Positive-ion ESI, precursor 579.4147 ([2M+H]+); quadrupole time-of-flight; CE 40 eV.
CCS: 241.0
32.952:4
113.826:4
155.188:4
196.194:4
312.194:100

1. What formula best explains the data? C18H27NO2
